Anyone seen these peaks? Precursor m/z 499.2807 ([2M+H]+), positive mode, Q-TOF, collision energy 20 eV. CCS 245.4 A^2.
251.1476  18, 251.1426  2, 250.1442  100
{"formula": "C14H19NO3", "precursor_ion": "C28H39N2O6+", "fragments": "250.1442 C14H20NO3+", "rdbe": "6"}
